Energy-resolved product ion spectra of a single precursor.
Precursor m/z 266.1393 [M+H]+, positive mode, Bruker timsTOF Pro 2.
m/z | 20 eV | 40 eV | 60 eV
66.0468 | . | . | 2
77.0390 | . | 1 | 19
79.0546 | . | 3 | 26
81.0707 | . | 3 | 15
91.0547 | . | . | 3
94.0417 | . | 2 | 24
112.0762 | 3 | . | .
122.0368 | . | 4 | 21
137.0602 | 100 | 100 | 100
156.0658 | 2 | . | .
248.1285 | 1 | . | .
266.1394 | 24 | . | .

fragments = 137.0602 C8H9O2+, 122.0368 C7H6O2+, 94.0417 C6H6O+, 81.0707 C6H9+, 79.0546 C6H7+, 77.0390 C6H5+
formula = C14H19NO4
smiles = CCc1cc(C)c(C(=O)N2CCC(C(=O)O)CC2)o1
